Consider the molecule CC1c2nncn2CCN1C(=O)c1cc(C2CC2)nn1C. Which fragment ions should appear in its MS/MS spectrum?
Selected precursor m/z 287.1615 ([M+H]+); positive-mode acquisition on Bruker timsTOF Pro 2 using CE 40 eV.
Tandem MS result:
mz;I(rel);ion
149.071;1.00;C8H9N2O+
218.128;0.10;C12H16N3O+
80.050;0.09;C5H6N+
192.113;0.07;C10H14N3O+
123.067;0.07;C5H7N4+
219.125;0.04;
70.065;0.04;C4H8N+
